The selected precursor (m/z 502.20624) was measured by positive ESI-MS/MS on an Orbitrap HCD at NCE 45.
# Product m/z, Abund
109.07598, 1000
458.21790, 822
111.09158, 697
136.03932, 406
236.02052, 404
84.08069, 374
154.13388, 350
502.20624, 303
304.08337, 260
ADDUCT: [M+H]+
FORMULA: C25H26F3N5O3
SMILES: CN(C)c1nc(Cc2ccc(NC(=O)c3ccc(C(F)(F)F)cc3)cc2)nc(N(C)C)c1CC(=O)O
